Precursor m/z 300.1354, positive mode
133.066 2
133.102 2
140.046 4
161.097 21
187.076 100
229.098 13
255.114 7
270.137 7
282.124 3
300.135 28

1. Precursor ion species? [M+H]+
2. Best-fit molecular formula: C16H17N3O3
3. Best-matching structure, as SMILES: CCc1ccc2oc(C(=O)Nc3nonc3CC)c(C)c2c1
4. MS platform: Bruker timsTOF Pro 2
5. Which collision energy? 20 eV
6. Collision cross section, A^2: 171.8
